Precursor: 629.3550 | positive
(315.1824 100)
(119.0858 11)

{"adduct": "[2M+H]+", "neutral_mass": "314.1743", "formula": "C17H22N4O2", "rdbe": "9", "name": "N-[(3,5-dimethylphenyl)methyl]-N-methyl-3-oxo-2H,3H,5H,6H,7H,8H-[1,2,4]triazolo[4,3-a]pyridine-6-carboxamide", "smiles": "Cc1cc(C)cc(CN(C)C(=O)C2CCc3n[nH]c(=O)n3C2)c1", "instrument": "Bruker timsTOF Pro 2", "collision_energy": "40 eV", "ccs": "255.7"}
